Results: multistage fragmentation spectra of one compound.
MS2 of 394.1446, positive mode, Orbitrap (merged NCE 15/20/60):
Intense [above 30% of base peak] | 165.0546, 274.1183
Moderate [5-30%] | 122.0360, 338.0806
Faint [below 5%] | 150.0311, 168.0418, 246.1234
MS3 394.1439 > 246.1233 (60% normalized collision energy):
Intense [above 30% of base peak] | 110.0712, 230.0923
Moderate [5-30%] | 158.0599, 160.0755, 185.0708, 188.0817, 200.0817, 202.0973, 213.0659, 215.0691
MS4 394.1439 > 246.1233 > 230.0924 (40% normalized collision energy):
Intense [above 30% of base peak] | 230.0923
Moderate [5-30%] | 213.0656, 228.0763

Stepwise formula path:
C18H24N3O5S+ -(C5H8O3S)-> C13H16N3O2+ -(CH4)-> C12H12N3O2+
- What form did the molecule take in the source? [M+H]+
- Best-fit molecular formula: C18H23N3O5S
- Structure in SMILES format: COc1cccc(C(=O)Nc2c3c(nn2C(C)(C)C)CS(=O)(=O)C3)c1OC
